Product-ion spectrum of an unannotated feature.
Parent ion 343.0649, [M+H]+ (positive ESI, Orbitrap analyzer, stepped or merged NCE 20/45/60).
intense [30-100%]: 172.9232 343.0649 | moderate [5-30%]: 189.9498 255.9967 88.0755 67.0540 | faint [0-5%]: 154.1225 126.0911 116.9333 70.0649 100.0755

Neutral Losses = C4H9NO (morpholine) to 255.9967
Formula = C14H19BrN2O3
Smiles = C1COCCN1C1(CNC(=O)c2ccc(Br)o2)CCC1
